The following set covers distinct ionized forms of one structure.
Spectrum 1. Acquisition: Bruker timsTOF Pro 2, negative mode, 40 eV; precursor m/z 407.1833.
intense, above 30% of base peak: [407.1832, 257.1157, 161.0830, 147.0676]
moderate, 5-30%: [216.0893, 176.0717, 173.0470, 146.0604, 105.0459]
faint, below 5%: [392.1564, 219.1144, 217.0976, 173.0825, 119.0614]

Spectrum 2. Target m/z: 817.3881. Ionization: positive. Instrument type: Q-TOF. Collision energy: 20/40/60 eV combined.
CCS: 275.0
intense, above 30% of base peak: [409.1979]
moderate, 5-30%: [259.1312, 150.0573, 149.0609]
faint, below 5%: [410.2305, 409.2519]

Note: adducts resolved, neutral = 408.1906 from 407.1833 as [M-H]-; 408.1904 from 817.3881 as [2M+H]+.
Neutral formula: C21H24N6O3. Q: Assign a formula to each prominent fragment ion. from the [M-H]- precursor, 257.1157 C12H13N6O-; 216.0893 C10H10N5O-; 176.0717 C10H10NO2-; 173.0470 C8H5N4O-; 147.0676 C7H7N4-. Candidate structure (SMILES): COc1cc(C(=O)N2CCN(C(=O)c3nc4nc(C)cc(C)n4n3)CC2)ccc1C.
